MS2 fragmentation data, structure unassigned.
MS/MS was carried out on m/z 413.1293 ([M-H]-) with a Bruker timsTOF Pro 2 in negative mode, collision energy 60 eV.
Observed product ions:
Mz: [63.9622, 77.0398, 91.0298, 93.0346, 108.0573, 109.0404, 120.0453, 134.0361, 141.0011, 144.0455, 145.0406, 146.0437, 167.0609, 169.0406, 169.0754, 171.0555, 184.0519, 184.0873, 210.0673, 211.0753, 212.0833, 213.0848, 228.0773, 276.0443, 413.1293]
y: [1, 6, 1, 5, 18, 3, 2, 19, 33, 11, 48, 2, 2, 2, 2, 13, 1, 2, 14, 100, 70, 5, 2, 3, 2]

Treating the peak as [M-H]- leaves a neutral of 413.1293 + 1.0073 = 414.1366 Da.
formula_candidates=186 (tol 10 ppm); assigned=C20H22N4O4S; error=+1.0 ppm; rdbe=12
Taking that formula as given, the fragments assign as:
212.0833 C12H10N3O-, loss of C8H11NO3S
210.0673 C12H8N3O-, loss of C8H13NO3S
141.0011 C6H5O2S-, loss of C14H16N4O2
134.0361 C6H4N3O-, loss of C14H17NO3S
108.0573 C5H6N3-, loss of C15H15NO4S
93.0346 C6H5O-, loss of C14H16N4O3S
77.0398 C6H5-, loss of C14H16N4O4S
Cleaved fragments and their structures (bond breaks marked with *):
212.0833 *c1cccc(C(=O)Nc2ccnc(C)n2)c1
210.0673 *c1cccc(C(=O)Nc2ccnc(C)n2)c1
141.0011 *c1cccc(S(*)(=O)=O)c1
134.0361 *C(=O)Nc1ccnc(C)n1
This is 3-({2-hydroxy-4-azatricyclo[4.2.1.0,3,7]nonan-4-yl}sulfonyl)-N-(2-methylpyrimidin-4-yl)benzamide (C20H22N4O4S): Cc1nccc(NC(=O)c2cccc(S(=O)(=O)N3CC4CC5CC4C3C5O)c2)n1
